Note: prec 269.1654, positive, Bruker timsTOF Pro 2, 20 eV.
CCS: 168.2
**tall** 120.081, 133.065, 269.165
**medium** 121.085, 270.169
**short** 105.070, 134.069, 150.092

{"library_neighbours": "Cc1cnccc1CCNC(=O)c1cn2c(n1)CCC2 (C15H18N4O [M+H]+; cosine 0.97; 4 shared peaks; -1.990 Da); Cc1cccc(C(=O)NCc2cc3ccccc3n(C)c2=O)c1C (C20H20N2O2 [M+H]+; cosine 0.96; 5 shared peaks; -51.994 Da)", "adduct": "[M+H]+", "formula": "C17H20N2O", "fragments": "133.065 C9H9O+, 120.081 C8H10N+", "smiles": "Cc1cc(C)cc(C(=O)NCCc2cccc(C)n2)c1"}
